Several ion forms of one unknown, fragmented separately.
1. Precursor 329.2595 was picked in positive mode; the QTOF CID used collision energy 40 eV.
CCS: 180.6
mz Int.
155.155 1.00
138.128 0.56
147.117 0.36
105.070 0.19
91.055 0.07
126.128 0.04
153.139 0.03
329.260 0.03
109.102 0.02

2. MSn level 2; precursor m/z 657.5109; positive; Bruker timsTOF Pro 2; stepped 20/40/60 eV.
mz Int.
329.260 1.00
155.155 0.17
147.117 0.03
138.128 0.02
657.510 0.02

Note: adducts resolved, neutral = 328.2522 from 329.2595 as [M+H]+; 328.2518 from 657.5109 as [2M+H]+.
Question: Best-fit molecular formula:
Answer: C21H32N2O
Question: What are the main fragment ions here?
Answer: from the [2M+H]+ precursor, 329.260 C21H33N2O+; 155.155 C9H19N2+
Question: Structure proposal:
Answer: CC(C)Cc1ccc(CC(=O)N2CCC(C3CCNC3)CC2)cc1
